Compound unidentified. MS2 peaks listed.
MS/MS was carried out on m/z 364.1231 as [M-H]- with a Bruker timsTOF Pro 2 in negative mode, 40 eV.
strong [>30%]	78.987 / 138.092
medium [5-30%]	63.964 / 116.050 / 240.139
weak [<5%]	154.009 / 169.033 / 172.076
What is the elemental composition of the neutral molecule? C18H23NO5S. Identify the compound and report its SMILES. CS(=O)(=O)Cc1ccccc1CNC(=O)C1(C(=O)O)CC2(CCC2)C1.
